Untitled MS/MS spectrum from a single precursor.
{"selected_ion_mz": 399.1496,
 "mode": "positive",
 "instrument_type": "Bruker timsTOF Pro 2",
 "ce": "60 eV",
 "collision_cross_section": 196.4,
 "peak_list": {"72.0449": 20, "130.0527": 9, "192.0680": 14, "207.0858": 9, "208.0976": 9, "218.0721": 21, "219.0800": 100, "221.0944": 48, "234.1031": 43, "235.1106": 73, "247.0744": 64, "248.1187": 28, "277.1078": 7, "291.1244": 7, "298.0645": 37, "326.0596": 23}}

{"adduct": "[M+H]+", "formula": "C20H22N4O3S", "smiles": "CCN(CC)C(=O)c1ccc(Nc2ncnc3ccc(S(C)(=O)=O)cc23)cc1"}
